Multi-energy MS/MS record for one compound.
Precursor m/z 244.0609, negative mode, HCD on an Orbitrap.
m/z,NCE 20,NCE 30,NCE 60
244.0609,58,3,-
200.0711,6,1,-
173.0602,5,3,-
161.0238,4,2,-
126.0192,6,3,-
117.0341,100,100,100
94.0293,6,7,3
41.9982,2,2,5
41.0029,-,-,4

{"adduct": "[M-H]-", "fragments": "117.0341 C8H5O-", "formula": "C13H11NO4", "smiles": "O=C(NC1(C(=O)O)CC1)c1cc2ccccc2o1"}
